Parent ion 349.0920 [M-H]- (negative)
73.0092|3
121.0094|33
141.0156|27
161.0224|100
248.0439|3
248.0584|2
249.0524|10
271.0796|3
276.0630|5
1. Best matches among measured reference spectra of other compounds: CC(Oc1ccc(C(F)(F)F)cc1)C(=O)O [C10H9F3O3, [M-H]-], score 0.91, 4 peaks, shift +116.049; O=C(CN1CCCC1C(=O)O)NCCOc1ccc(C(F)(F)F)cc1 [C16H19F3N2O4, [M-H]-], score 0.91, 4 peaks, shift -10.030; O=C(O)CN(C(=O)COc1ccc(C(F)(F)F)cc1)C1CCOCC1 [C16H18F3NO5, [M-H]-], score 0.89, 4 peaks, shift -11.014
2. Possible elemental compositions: C16H13F3N4O2 (+0.6 ppm), C15H24Cl2N2OS (+1.8 ppm), C16H21F3OS2 (+2.0 ppm), C8H17F3N6O4S (+2.5 ppm), C16H16F2N4OS (-5.7 ppm); 108 CHNOPSFCl formulas within 10 ppm
3. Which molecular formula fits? C16H13F3N4O2
4. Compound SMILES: Cc1n[nH]c2ncc(NC(=O)COc3ccc(C(F)(F)F)cc3)cc12
5. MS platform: Bruker timsTOF Pro 2
6. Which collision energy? 60 eV
7. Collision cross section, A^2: 181.8
